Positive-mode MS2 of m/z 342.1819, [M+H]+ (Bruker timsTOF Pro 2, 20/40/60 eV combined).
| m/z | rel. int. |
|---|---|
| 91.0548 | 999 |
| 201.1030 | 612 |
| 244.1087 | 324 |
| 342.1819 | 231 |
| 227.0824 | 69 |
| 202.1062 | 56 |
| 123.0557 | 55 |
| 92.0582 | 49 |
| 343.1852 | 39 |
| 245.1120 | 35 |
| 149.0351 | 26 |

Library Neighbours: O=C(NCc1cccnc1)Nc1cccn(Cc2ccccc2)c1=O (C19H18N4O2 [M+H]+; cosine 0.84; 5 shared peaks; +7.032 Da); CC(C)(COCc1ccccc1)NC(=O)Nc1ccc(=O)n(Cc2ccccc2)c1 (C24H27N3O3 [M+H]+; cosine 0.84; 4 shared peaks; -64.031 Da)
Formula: C19H23N3O3
Fragments: 244.1087 C13H14N3O2+, 201.1030 C12H13N2O+, 91.0548 C7H7+
Diagnostic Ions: 91.0548 = benzyl/tropylium
Name: 1-[2-(benzyloxy)pyridin-4-yl]-3-(4-methyloxan-4-yl)urea
Smiles: c1(COc2cc(NC(=O)NC3(C)CCOCC3)ccn2)ccccc1
